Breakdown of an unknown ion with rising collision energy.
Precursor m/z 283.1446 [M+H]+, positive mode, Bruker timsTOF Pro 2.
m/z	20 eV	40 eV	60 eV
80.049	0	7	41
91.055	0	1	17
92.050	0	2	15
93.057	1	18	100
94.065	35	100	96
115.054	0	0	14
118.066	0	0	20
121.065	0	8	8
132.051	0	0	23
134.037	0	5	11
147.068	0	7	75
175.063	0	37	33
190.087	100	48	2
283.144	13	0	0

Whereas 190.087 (C11H12NO2+) is the most intense fragment under gentle conditions, 93.057 (C6H7N+) prevails under harsh ones.
Formula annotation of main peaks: 190.087 C11H12NO2+; 175.063 C10H9NO2+; 147.068 C9H9NO+; 134.037 C8H6O2+; 118.066 C8H8N+; 115.054 C9H7+; 94.065 C6H8N+; 93.057 C6H7N+
Deduce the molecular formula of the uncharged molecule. C17H18N2O2
Structure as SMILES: COc1cccc2cc(C(C)NCc3cccnc3)oc12
